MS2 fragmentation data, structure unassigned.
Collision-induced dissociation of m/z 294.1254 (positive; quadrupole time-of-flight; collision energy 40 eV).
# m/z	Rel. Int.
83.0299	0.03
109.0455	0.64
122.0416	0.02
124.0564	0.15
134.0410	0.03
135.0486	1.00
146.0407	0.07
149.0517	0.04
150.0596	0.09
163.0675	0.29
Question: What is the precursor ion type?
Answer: [M+H]+
Question: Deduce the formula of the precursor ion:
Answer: C14H17FN3O3+
Question: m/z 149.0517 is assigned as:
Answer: C8H6FN2+
Question: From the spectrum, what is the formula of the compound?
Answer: C14H16FN3O3
Question: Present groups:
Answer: amide, benzene ring, aryl fluoride
Question: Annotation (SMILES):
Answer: CCCNC(=O)Cn1c(Cc2ccc(F)cc2)noc1=O
